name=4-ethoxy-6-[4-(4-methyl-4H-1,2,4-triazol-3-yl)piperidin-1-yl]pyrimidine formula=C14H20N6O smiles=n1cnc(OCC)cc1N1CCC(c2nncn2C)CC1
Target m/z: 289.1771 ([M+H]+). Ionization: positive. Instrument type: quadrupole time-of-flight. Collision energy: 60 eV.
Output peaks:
150.103:100 122.072:72 82.066:53 134.070:50 108.081:46 123.079:39 110.072:37 124.087:35
